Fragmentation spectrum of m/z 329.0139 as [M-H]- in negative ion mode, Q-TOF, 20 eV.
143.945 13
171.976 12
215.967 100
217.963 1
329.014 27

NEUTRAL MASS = 330.0215
FORMULA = C12H15BrN2O4
PRECURSOR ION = C12H14BrN2O4-
FRAGMENTS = 171.976 C6H7BrN-, 143.945 C4H3BrN-
RDBE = 6
GROUPS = carboxylic acid, amide, morpholine, aryl bromide
SMILES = CCn1cc(Br)cc1C(=O)N1CCOCC1C(=O)O
